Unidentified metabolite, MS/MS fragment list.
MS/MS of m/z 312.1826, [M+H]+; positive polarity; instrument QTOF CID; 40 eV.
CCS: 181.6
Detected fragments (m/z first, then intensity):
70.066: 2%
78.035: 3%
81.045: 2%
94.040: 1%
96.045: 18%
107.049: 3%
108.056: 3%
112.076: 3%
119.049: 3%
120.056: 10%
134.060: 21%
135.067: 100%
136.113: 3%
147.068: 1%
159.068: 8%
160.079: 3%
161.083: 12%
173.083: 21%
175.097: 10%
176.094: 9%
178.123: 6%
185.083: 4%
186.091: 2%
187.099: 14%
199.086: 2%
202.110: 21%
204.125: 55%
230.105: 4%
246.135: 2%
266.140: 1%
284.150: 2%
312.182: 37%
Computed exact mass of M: 311.1746. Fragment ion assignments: 204.125 C10H14N5+; 202.110 C10H12N5+; 135.067 C6H7N4+. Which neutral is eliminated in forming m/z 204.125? C7H8O. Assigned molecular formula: C17H21N5O. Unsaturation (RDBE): 10. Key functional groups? amide, aniline nitrogen, pyrrolidine, imidazole. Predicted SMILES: O=C(CC1C=CCC1)N1CCC(Nc2ccc3nccn3n2)C1.
